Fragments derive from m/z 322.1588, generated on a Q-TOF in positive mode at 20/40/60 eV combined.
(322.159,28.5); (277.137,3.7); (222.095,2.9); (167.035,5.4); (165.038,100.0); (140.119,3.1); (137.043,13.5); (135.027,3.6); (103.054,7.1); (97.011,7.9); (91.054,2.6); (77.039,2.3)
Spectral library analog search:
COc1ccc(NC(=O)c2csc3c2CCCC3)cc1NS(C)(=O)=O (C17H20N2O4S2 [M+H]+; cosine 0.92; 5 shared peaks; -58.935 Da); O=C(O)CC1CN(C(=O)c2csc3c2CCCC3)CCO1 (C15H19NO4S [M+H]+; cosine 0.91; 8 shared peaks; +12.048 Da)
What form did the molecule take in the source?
[M+H]+
Candidate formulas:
C16H23N3O2S (+1.3 ppm), C9H23F3N5O2P (-8.2 ppm), C13H27N3O2S2 (-9.2 ppm); 33 CHNOPSFCl formulas within 10 ppm
Which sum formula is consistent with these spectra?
C16H23N3O2S
Losses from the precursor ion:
CH3NO (formamide (or NH3 + CO)) to 277.137
How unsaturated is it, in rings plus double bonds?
7
What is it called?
2-[4-(4,5,6,7-tetrahydro-1-benzothiophene-3-carbonyl)-1,4-diazepan-1-yl]acetamide
Deduced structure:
NC(=O)CN1CCCN(C(=O)c2csc3c2CCCC3)CC1
